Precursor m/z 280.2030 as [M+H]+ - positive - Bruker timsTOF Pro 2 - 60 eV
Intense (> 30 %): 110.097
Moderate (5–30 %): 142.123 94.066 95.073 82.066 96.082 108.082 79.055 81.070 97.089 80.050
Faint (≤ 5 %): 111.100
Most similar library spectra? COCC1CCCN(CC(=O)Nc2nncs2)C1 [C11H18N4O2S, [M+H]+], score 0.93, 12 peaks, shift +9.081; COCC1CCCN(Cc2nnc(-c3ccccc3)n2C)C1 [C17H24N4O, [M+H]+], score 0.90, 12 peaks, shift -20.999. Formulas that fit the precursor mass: C12H26FN3O3 (-0.3 ppm), C14H30ClNO2 (-2.8 ppm), C15H25N3O2 (+3.7 ppm), C8H22FN9O (+9.3 ppm); 9 CHNOPSFCl formulas within 10 ppm. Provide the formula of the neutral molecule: C15H25N3O2. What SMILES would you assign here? COCC1CCCN(Cc2nc(C3CCCC3)no2)C1.
